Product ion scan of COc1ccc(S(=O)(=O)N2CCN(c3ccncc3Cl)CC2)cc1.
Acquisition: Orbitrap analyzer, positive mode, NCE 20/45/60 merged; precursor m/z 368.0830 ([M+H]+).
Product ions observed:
5-30%: 79.0416 [C5H5N+] 113.0026 119.0603 [C7H7N2+] 121.0760 [C7H9N2+] 127.0182 134.0838 [C8H10N2+] 135.0916 [C8H11N2+] 148.0868 [C8H10N3+] 160.0868 [C9H10N3+] 196.0635 [C9H11ClN3+] 197.0713 | above 30% of base peak: 141.0213 [C6H6ClN2+] 142.0291 155.0369 [C7H8ClN2+] 162.1025 [C9H12N3+] 368.0826 [C16H19ClN3O3S+]
